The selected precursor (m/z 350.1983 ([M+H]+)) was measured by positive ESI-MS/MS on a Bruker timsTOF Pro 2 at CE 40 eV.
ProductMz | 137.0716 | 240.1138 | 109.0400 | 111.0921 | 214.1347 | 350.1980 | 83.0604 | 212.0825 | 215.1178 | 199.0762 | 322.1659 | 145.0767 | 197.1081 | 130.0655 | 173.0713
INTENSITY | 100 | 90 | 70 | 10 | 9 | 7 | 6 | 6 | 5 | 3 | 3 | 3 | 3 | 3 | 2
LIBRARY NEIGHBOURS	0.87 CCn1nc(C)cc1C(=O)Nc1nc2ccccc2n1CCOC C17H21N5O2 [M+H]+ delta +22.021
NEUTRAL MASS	349.1903
FORMULA	C20H23N5O
FRAGMENTS	240.1138 C14H14N3O+, 214.1347 C13H16N3+, 137.0716 C7H9N2O+, 111.0921 C6H11N2+, 109.0400 C5H5N2O+
RDBE	12
SMILES	C(=O)(Nc1c(C)c(C2CC2)nn1-c1ccccc1)c1cc(C)nn1CC
NAME	N-(3-cyclopropyl-4-methyl-1-phenyl-1H-pyrazol-5-yl)-1-ethyl-3-methyl-1H-pyrazole-5-carboxamide
